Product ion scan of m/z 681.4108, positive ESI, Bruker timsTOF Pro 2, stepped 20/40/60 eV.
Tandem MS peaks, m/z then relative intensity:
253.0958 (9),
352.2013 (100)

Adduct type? [2M+Na]+. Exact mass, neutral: 329.2103. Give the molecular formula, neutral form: C19H27N3O2. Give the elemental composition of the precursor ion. C38H54N6NaO4+. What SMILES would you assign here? c1ccccc1C(CN1CCCC1=O)NC(=O)N1CCCC(C)C1.
